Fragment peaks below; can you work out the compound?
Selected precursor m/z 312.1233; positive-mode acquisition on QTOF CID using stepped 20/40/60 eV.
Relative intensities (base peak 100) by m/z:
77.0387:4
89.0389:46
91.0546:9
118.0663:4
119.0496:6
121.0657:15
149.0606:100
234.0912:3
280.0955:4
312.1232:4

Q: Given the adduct [M+H]+, what is the neutral mass? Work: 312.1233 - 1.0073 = 311.1160 Da.
Candidates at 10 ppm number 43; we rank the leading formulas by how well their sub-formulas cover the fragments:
C18H17NO4 +0.9 ppm, 100%
C13H18ClN5O2 +3.6 ppm, 100%
C12H18N5O3P +4.2 ppm, 100%
Result: C18H17NO4 (+0.9 ppm, RDBE 11). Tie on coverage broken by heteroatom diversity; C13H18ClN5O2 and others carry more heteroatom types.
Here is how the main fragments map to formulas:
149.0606 C9H9O2+, loss of C9H9NO2
121.0657 C8H9O+, loss of C10H9NO3
119.0496 C8H7O+, loss of C10H11NO3
118.0663 C8H8N+, loss of C10H10O4
91.0546 C7H7+, loss of C11H11NO4; benzyl/tropylium
89.0389 C7H5+, loss of C11H13NO4
77.0387 C6H5+, loss of C12H13NO4; phenyl
Matched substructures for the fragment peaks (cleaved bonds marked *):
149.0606 *C(=O)c1cccc(COC)c1
121.0657 *c1cccc(COC)c1
119.0496 *c1cccc(COC)c1
118.0663 *C1CN(*)c2ccccc21
Hit: 1-[3-(methoxymethyl)benzoyl]-2,3-dihydro-1H-indole-3-carboxylic acid, C18H17NO4, c1c(COC)cccc1C(=O)N1CC(C(=O)O)c2ccccc21
